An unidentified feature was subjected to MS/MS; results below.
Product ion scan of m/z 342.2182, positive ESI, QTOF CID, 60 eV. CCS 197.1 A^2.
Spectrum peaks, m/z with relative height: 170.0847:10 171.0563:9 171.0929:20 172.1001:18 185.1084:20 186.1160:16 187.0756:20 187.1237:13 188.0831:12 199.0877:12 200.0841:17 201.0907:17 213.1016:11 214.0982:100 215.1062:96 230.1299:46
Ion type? [M+H]+. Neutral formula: C20H27N3O2. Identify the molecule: 2,3-diethyl-N-[(1s,4s)-4-(hydroxymethyl)cyclohexyl]quinoxaline-6-carboxamide. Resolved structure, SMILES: CCc1nc2ccc(C(=O)NC3CCC(CO)CC3)cc2nc1CC.
